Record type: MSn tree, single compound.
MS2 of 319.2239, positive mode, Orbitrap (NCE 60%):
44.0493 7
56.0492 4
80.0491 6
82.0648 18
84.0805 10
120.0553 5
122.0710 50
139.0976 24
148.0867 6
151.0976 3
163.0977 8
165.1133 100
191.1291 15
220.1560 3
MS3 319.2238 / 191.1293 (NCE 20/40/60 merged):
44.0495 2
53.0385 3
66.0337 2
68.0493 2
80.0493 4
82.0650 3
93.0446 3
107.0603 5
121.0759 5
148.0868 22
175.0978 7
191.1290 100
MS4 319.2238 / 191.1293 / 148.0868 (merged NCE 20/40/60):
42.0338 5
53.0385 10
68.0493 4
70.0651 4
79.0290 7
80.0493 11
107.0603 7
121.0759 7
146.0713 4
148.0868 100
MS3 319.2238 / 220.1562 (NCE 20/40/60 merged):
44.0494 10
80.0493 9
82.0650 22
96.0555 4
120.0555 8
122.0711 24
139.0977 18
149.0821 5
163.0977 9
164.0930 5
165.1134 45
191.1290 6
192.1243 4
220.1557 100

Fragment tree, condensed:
C16H27N6O+, minus C6H12N2O gives C10H15N4+, minus C2H5N gives C8H10N3+
C16H27N6O+, minus C5H9NO gives C11H18N5+
Adduct: [M+H]+
Formula: C16H26N6O
Smiles: c1cc(N(C)C)nnc1N1CCN(CC(=O)N2CCCC2)CC1
